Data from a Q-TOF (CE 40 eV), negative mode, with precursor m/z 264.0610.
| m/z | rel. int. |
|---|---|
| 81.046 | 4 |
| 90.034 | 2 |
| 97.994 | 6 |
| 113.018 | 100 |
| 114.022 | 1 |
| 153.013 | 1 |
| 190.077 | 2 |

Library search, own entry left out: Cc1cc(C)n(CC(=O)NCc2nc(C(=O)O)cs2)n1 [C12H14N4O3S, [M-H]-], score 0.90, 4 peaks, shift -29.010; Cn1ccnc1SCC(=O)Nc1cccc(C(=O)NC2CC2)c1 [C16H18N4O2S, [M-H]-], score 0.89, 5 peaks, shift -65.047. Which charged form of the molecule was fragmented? [M-H]-. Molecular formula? C12H12FN3OS. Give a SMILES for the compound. n1(C)ccnc1SCC(=O)Nc1cccc(F)c1.
